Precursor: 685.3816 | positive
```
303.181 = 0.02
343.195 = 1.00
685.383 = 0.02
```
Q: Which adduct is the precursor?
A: [2M+H]+
Q: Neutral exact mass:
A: 342.1867
Q: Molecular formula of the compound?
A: C16H24F2N4O2
Q: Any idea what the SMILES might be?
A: CC(C)Cn1cc(NC(=O)C2CC(=O)N(C(C)C)C2)c(C(F)F)n1
Q: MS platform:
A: Bruker timsTOF Pro 2
Q: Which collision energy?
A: 20 eV
Q: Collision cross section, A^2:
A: 259.8
